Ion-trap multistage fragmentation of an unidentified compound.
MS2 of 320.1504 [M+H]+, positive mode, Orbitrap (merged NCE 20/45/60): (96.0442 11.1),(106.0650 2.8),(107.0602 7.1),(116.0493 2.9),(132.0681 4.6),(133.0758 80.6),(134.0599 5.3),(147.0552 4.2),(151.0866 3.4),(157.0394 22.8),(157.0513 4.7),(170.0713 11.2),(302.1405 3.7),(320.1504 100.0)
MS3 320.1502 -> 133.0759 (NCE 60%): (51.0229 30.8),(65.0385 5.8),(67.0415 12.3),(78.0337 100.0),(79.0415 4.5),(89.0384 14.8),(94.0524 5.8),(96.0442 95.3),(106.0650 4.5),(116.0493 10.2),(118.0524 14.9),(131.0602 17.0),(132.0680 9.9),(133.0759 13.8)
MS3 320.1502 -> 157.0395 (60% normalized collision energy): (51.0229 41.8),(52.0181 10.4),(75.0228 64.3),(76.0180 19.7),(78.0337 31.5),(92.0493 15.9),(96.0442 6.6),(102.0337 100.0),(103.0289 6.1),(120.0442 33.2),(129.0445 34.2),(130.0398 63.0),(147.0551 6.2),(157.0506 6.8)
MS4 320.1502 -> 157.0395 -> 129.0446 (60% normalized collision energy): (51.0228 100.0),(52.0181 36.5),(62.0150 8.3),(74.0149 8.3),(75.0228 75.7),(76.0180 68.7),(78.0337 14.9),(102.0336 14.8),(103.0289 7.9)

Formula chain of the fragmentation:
C18H18N5O+ -(C10H9N3O)-> C8H9N2+
C18H18N5O+ -(C9H13N3)-> C9H5N2O+ -(CO)-> C8H5N2+
What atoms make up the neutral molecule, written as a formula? C18H17N5O. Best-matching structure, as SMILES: CN(C(=O)c1ccc2nccnc2c1)C1CN(c2ccccn2)C1.
